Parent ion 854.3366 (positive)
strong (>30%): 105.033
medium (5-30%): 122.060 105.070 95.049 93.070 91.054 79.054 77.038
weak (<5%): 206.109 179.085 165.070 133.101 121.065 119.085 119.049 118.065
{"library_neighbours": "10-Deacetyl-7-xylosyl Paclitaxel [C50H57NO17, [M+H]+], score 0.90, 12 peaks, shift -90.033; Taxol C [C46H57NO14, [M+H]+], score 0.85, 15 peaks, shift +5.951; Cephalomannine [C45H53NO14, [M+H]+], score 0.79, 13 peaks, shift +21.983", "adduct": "[M+H]+", "neutral_mass": "853.3310", "formula": "C47H51NO14", "instrument": "Orbitrap ID-X", "collision_energy": "NCE 60"}
